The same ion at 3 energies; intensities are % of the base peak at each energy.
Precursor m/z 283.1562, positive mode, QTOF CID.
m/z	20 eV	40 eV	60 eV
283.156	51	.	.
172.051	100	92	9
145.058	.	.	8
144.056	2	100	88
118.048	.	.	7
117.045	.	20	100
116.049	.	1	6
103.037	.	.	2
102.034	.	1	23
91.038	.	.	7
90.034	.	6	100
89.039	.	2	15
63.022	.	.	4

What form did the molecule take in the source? [M+H-H2O]+. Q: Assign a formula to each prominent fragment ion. 172.051 C9H6N3O+; 144.056 C8H6N3+; 102.034 C7H4N+; 90.034 C6H4N+; 89.039 C7H5+. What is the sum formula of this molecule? C16H20N4O2. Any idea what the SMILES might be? CC(C)(O)CN(C(=O)c1ccc(-c2ncn[nH]2)cc1)C1CC1.
